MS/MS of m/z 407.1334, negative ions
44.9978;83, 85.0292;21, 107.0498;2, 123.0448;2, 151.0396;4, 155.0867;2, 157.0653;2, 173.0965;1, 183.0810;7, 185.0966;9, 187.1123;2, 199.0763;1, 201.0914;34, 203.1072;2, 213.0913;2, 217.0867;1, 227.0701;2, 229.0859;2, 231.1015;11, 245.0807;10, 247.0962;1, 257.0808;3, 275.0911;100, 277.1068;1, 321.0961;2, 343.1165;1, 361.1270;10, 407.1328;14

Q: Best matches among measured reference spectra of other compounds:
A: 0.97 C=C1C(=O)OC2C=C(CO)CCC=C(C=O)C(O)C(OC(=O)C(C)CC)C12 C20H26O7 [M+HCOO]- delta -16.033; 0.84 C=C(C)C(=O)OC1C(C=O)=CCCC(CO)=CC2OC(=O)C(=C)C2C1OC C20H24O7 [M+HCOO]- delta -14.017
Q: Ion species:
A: [M+HCOO]-
Q: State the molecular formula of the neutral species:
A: C19H22O7
Q: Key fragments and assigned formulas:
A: 361.1270 C19H21O7-, 275.0911 C15H15O5-, 245.0807 C14H13O4-, 231.1015 C14H15O3-, 201.0914 C13H13O2-, 185.0966 C13H13O-, 85.0292 C4H5O2-, 44.9978 CHO2-
Q: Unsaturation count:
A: 9
Q: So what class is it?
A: Terpene lactones
Q: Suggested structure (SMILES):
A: C=C(C)C(=O)OC1C(O)C(C=O)=CCCC(CO)=CC2OC(=O)C(=C)C21
Q: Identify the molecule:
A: Deacetylorientalide
Q: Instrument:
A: Orbitrap ID-X
Q: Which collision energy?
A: NCE 15
